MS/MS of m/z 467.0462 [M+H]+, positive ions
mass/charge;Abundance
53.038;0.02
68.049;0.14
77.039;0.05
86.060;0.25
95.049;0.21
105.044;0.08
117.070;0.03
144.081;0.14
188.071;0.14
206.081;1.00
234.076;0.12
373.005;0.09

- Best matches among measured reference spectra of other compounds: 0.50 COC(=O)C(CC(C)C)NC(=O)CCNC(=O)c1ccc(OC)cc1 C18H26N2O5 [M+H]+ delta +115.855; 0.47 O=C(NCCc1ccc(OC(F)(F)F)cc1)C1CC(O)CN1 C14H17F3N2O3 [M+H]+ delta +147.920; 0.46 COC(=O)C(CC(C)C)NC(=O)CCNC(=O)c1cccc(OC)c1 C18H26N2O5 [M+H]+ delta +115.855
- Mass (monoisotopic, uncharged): 466.0390
- Formula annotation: C19H19IN2O4
- Precursor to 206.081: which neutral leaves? C8H8INO
- Top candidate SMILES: Cc1cc(I)ccc1NC(=O)C1CC(O)CN1C(=O)Oc1ccccc1
- Instrument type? Orbitrap ID-X
- CE: merged NCE 15/20/60
